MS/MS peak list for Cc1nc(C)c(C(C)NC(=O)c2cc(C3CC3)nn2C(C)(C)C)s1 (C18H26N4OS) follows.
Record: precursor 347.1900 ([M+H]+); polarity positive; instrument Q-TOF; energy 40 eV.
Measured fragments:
|| mass/charge || rel. int. || ion ||
|| 99.0269 || 7 ||  ||
|| 114.0376 || 39 || C5H8NS+ ||
|| 123.0919 || 3 || C7H11N2+ ||
|| 135.0556 || 55 || C7H7N2O+ ||
|| 140.0531 || 100 || C7H10NS+ ||
|| 152.0824 || 3 || C7H10N3O+ ||
|| 157.0797 || 7 || C7H13N2S+ ||
|| 178.0975 || 2 || C9H12N3O+ ||
|| 191.1183 || 3 || C11H15N2O+ ||
|| 216.1131 || 4 || C12H14N3O+ ||
|| 291.1277 || 15 || C14H19N4OS+ ||
|| 347.1904 || 3 || C18H27N4OS+ ||
CCS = 195.0
